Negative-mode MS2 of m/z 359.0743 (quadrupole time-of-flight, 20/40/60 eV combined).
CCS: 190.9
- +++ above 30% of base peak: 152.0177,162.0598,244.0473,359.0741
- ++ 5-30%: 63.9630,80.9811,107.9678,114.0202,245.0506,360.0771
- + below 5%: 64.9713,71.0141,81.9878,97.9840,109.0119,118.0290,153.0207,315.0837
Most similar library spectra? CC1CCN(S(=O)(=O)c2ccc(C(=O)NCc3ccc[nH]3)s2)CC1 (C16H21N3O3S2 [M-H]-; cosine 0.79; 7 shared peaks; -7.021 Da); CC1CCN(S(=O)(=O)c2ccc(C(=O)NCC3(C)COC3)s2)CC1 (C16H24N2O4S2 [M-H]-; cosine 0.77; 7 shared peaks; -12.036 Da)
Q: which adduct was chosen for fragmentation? [M-H]-
Which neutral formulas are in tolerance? C14H20N2O5S2 (+0.6 ppm), C15H8N10O2 (-4.4 ppm), C13H16F4O7 (-4.6 ppm), C18H18ClN2O2P (+5.9 ppm); 133 CHNOPSFCl formulas within 10 ppm
Best-fit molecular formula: C14H20N2O5S2
Which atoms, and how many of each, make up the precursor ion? C14H19N2O5S2-
Neutral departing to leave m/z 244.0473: C4H5NO3
Groups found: carboxylic acid, amide, sulfonamide, piperidine, thiophene
Annotation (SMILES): CC1CCN(S(=O)(=O)c2ccc(C(=O)NC(C)C(=O)O)s2)CC1
